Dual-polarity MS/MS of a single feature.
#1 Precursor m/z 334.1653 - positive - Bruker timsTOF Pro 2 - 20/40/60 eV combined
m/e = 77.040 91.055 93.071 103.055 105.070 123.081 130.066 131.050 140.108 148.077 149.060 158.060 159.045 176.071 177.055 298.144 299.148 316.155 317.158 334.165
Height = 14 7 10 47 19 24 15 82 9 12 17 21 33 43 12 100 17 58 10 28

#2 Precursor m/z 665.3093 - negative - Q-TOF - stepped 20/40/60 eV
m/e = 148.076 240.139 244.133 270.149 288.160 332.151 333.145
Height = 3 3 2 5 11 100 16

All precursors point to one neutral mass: 333.1580 from 334.1653 as [M+H]+, 333.1583 from 665.3093 as [2M-H]-.
{"formula": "C18H23NO5", "fragments": "from the [2M-H]- precursor, 332.151 C18H22NO5-, 288.160 C17H22NO3-, 270.149 C17H20NO2-, 240.139 C16H18NO-, 148.076 C9H10NO-", "smiles": "O=C(CCc1ccccc1C(=O)O)NC1CC(O)C12CCOCC2"}
